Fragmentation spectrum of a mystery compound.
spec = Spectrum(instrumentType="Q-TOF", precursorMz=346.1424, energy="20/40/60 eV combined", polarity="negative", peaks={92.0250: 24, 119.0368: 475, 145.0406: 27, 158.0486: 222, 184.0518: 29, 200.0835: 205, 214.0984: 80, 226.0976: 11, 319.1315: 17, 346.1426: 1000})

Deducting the [M-H]- adduct from the precursor gives 346.1424 + 1.0073 = 347.1497 Da.
Tolerance 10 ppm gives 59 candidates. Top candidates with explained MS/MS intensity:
C18H17N7O +0.6 ppm, 100%
C13H17F4N7 +4.4 ppm, 100%
C17H21N3O5 +4.5 ppm, 100%
Fragment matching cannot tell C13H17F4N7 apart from C18H17N7O; the correct formula is C18H17N7O (+0.6 ppm, RDBE 14).
Subformula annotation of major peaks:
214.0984 C12H12N3O-, loss of C6H4N4
200.0835 C11H10N3O-, loss of C7H6N4
158.0486 C7H4N5-, loss of C11H12N2O
119.0368 C5H3N4-, loss of C13H13N3O
These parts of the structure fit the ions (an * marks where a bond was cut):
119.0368 *N(*)c1nccnc1C#N
Our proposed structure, N#Cc1nccnc1N1CCN(Cc2nc3ccccc3c(=O)[nH]2)CC1, matches the formula C18H17N7O.
